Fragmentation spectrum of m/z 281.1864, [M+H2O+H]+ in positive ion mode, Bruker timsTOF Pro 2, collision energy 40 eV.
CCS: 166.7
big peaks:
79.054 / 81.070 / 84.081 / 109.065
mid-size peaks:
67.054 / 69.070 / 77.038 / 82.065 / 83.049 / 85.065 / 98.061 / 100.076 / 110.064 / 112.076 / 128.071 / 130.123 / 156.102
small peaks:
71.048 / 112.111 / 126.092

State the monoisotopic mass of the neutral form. 262.1681
Formula: C15H22N2O2
Identify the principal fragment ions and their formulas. 112.076 C6H10NO+, 109.065 C7H9O+, 84.081 C5H10N+, 81.070 C6H9+, 79.054 C6H7+
Characteristic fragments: 77.038 = phenyl
What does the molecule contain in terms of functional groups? amide; alcohol; tertiary amine; benzene ring
Compound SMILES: NC(=O)c1cccc(CN2CCCCC(CO)C2)c1
